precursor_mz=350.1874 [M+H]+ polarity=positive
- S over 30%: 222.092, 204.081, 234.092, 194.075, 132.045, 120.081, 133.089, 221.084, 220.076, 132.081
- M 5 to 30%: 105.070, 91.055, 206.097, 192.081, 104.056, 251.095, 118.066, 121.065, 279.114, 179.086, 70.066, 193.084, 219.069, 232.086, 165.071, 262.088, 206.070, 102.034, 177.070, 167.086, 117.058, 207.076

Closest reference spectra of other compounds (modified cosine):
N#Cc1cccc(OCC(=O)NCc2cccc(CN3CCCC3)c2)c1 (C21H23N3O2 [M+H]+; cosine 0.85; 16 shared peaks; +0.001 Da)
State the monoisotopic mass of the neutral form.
349.1790
Which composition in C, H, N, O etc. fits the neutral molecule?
C21H23N3O2
Major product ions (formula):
234.092 C16H12NO+; 222.092 C15H12NO+; 204.081 C15H10N+; 132.045 C8H6NO+; 120.081 C8H10N+
Identify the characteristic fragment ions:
91.055 = benzyl/tropylium
Ring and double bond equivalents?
12
Which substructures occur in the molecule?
amide, tertiary amine, nitrile, benzene ring, pyrrolidine
Give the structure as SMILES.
N(Cc1cccc(CN2CCCC2)c1)C(=O)COc1ccc(C#N)cc1
Instrument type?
Bruker timsTOF Pro 2
Energy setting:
40 eV
Collision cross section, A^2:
176.9
